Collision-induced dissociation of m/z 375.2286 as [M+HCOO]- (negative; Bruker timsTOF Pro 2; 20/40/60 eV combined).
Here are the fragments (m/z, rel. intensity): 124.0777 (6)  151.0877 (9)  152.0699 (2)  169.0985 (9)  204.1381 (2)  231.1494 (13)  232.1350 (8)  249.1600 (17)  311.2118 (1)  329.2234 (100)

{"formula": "C20H30N2O2", "groups": "amide", "smiles": "O=C(NC1CC=CCC1)C1CCCCC1C(=O)NC1CC=CCC1"}
